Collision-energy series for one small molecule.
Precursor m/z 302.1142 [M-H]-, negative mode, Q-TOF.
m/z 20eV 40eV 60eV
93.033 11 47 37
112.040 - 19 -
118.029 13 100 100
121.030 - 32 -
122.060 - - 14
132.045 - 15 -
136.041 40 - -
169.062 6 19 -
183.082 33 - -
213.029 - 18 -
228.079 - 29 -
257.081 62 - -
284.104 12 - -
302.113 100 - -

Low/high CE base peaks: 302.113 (C15H16N3O4-) / 118.029 (C7H4NO-).
Question: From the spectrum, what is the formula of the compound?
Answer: C15H17N3O4
Question: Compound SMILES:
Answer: CC1OCCN(C(=O)Cc2noc3ccccc23)C1C(N)=O
